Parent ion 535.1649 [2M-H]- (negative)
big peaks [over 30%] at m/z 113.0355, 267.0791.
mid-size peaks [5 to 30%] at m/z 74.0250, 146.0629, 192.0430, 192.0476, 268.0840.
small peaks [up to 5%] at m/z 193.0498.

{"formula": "C12H13FN2O4", "precursor_ion": "C24H25F2N4O8-", "fragments": "267.0791 C12H12FN2O4-; 113.0355 C4H5N2O2-; 74.0250 C2H4NO2-", "diagnostic_ions": "74.0250 = glycinate", "groups": "carboxylic acid; amide; benzene ring; aryl fluoride", "smiles": "Cc1ccc(F)c(C(=O)NCC(=O)NCC(=O)O)c1", "instrument": "Bruker timsTOF Pro 2", "collision_energy": "40 eV", "ccs": "216.6"}
